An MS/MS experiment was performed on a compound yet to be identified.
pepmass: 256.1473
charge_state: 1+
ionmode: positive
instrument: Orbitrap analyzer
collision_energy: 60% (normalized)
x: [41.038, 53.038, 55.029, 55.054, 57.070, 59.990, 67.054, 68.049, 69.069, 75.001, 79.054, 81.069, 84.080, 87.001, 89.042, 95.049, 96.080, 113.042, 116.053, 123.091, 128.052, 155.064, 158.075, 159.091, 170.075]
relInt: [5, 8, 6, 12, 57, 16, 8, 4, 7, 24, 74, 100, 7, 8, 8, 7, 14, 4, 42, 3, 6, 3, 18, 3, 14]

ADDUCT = [M+H]+
FORMULA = C12H21N3OS
SMILES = CC(C)(C)c1nsc(NCC2(O)CCCC2)n1
